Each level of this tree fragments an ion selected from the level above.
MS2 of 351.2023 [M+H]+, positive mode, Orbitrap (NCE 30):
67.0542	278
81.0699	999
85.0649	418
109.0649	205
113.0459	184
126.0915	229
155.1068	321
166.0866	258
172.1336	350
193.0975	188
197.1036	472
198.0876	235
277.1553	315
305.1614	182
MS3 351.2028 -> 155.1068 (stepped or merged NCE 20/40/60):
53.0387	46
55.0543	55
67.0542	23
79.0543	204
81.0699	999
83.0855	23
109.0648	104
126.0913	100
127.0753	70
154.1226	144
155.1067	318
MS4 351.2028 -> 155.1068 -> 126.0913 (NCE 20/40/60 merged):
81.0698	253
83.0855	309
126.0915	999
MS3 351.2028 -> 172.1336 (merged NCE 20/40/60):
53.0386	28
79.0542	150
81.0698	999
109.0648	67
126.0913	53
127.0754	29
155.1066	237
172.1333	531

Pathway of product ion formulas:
C17H27N4O4+ -(C8H12N4O2)-> C9H15O2+
C17H27N4O4+ -(C8H9N3O2)-> C9H18NO2+
formula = C17H26N4O4
smiles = CCOC(=O)C1CCC(NC(=O)c2cn(C3CCOCC3)nn2)CC1
